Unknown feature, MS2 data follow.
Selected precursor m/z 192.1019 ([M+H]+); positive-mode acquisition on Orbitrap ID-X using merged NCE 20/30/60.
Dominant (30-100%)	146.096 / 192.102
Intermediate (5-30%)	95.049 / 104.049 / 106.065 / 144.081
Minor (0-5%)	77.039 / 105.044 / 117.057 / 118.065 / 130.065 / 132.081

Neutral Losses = CH2O2 (formic acid (or H2O + CO)) to 146.096; C4H8O2 (C4H8O2) to 104.049
Formula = C11H13NO2
Name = 1-phenylpyrrolidine-2-carboxylic acid
Smiles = O=C(O)C1CCCN1c1ccccc1
